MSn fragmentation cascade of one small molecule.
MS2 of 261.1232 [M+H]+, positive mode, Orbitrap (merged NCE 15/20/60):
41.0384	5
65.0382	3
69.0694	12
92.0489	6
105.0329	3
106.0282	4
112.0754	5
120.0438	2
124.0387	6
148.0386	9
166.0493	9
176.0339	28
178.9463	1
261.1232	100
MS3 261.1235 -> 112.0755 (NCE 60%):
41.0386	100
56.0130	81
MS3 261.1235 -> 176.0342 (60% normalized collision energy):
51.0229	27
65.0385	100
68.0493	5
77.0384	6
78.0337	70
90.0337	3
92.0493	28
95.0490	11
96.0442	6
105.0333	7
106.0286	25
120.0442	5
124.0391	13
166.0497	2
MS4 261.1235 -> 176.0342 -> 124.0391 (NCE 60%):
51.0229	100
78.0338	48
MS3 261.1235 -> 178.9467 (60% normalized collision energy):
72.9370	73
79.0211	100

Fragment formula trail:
C14H17N2O3+ -(C8H7NO2)-> C6H10NO+
C14H17N2O3+ -(C5H11N)-> C9H6NO3+ -(C3O)-> C6H6NO2+
formula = C14H16N2O3
smiles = O=C1COc2ccc(C(=O)N3CCCCC3)cc2N1
name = 6-(piperidin-1-ylcarbonyl)-2H-1,4-benzoxazin-3(4H)-one
